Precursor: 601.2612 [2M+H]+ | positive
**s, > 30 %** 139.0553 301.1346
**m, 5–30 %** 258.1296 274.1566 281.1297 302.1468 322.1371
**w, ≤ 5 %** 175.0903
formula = C17H17FN2O2
fragments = 301.1346 C17H18FN2O2+; 139.0553 C8H8FO+
rdbe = 10
smiles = COc1ccc(F)c(CNc2ccc3c(c2)C(=O)NCC3)c1
name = 7-{[(2-fluoro-5-methoxyphenyl)methyl]amino}-1,2,3,4-tetrahydroisoquinolin-1-one
instrument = Bruker timsTOF Pro 2
collision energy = stepped 20/40/60 eV
ccs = 232.1
